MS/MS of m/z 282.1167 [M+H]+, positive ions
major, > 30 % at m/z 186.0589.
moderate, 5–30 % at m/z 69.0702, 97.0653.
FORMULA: C14H19NO3S
SMILES: CN(C(=O)C1CCCC1)c1ccccc1S(C)(=O)=O
NAME: N-(2-methanesulfonylphenyl)-N-methylcyclopentanecarboxamide
INSTRUMENT: Bruker timsTOF Pro 2
COLLISION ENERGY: 20 eV
CCS: 158.2
